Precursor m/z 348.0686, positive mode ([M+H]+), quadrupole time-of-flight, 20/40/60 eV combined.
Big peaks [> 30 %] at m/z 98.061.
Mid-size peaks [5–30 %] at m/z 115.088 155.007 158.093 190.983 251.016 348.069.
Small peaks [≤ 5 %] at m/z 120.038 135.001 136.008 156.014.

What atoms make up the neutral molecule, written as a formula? C14H16Cl2FN3O2
Connectivity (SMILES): CC(NC(=O)NC1CC(=O)N(C)C1)c1cc(F)c(Cl)cc1Cl
